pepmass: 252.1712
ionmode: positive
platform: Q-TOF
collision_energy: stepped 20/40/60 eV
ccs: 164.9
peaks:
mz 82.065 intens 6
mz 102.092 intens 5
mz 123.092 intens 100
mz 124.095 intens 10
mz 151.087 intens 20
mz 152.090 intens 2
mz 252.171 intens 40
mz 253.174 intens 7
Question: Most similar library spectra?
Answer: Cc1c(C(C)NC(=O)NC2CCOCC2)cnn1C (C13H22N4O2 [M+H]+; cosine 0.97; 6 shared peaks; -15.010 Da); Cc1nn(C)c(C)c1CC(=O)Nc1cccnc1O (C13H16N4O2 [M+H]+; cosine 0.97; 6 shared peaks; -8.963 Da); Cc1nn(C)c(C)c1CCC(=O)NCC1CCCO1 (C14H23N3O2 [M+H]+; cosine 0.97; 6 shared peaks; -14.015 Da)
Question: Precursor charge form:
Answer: [M+H]+
Question: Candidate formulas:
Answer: C13H21N3O2 (+2.2 ppm), C10H22FN3O3 (-2.4 ppm), C11H26NO3P (-4.4 ppm), C12H26ClNO2 (-5.1 ppm), C8H22ClN7 (+5.6 ppm)
Question: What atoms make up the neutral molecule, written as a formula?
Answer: C13H21N3O2
Question: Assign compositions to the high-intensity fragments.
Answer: 151.087 C8H11N2O+, 123.092 C7H11N2+, 102.092 C5H12NO+, 82.065 C5H8N+
Question: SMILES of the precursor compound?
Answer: Cc1nn(C)c(C)c1CC(=O)NCC1CCCO1
